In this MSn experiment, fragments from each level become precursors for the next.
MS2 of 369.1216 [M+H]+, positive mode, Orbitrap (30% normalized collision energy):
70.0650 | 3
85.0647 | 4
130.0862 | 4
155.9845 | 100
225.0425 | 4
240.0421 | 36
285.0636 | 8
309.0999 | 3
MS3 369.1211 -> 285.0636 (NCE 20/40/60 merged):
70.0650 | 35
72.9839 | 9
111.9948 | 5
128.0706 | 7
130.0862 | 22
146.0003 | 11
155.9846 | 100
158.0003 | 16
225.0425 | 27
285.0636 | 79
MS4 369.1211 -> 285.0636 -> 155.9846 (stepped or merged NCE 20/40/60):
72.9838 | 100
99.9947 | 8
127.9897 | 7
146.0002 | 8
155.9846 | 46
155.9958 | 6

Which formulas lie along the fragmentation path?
C17H22ClN2O5+ -(C5H8O)-> C12H14ClN2O4+ -(C6H11NO2)-> C6H3ClNO2+
FORMULA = C17H21ClN2O5
SMILES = COC(=O)C1CCCN1C(=O)c1cnc(OC2CCOCC2)c(Cl)c1
